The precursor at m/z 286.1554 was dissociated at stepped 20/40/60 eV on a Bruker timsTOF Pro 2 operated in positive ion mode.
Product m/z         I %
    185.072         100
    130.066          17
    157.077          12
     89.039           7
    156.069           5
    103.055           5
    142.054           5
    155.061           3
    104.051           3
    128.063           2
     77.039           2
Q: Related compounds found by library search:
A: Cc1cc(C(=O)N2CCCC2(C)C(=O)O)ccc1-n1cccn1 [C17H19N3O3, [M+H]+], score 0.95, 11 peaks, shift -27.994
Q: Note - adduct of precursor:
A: [M+H]+
Q: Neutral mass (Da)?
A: 285.1477
Q: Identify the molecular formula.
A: C16H19N3O2
Q: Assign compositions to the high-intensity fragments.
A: 185.072 C11H9N2O+, 157.077 C10H9N2+, 156.069 C10H8N2+, 142.054 C9H6N2+, 103.055 C8H7+, 89.039 C7H5+
Q: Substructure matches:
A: amide; methoxy; benzene ring; pyrazole
Q: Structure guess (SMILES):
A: COCC1(NC(=O)c2ccc(-n3cccn3)c(C)c2)CC1
